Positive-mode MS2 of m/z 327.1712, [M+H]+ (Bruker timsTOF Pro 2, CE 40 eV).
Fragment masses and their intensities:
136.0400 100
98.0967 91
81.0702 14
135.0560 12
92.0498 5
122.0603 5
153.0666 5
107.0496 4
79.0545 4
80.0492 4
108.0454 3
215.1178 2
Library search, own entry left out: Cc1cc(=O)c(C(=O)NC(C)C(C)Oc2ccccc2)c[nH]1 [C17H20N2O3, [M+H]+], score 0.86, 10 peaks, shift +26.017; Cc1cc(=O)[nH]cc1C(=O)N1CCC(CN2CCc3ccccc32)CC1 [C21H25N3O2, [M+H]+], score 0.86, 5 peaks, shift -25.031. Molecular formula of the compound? C19H22N2O3. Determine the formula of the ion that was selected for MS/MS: C19H23N2O3+. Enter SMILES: Cc1cc(=O)c(C(=O)NC2CCCCC2Oc2ccccc2)c[nH]1.
